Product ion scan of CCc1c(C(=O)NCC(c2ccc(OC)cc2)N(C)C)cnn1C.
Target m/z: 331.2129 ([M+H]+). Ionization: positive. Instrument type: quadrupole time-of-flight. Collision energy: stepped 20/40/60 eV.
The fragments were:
dominant (30-100%) at m/z 137.0717 [C7H9N2O+].
intermediate (5-30%) at m/z 122.0484 [C6H6N2O+]; 286.1554 [C16H20N3O2+].
